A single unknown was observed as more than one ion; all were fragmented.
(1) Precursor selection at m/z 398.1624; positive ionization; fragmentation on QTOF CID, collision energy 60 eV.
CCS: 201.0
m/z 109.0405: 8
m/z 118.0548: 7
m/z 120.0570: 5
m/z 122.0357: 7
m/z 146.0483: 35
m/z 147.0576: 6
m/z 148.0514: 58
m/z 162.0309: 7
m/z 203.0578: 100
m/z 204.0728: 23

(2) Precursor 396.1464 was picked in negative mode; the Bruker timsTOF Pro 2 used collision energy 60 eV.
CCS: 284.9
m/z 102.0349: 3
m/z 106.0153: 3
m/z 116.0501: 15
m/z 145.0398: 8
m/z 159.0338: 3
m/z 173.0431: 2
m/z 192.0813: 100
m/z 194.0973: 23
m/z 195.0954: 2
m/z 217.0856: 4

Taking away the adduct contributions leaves 397.1551 from 398.1624 as [M+H]+, 397.1537 from 396.1464 as [M-H]-.
What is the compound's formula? C23H19N5O2. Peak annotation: from the [M-H]- precursor, 194.0973 C14H12N-; 192.0813 C14H10N-; 116.0501 C8H6N-. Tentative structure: Cc1c(C(=O)N2CC(c3ccccc3)c3ccccc32)cnn1-c1ccc(=O)[nH]n1.
